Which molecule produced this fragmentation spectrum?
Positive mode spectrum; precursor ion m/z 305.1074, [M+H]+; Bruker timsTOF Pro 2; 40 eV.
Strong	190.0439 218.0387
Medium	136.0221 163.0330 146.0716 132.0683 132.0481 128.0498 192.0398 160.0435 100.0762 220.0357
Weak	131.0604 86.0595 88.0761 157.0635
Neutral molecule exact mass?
304.0994
Propose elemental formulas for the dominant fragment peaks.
218.0387 C10H8N3OS+, 190.0439 C9H8N3S+, 160.0435 C6H10NO2S+, 146.0716 C8H8N3+, 132.0481 C5H10NOS+, 100.0762 C5H10NO+, 86.0595 C4H8NO+
Which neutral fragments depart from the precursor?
C4H9NO (morpholine) to 218.0387
Key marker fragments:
100.0762 = methylene-morpholinium
What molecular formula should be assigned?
C14H16N4O2S
rdbe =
9
Write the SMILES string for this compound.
O=C(CSc1ncn(-c2ccccc2)n1)N1CCOCC1
